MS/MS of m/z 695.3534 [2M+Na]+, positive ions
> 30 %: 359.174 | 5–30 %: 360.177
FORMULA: C21H24N2O2
PRECURSOR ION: C42H48N4NaO4+
FRAGMENTS: 359.174 C21H24N2NaO2+
INSTRUMENT: Bruker timsTOF Pro 2
COLLISION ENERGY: 20 eV
CCS: 271.1
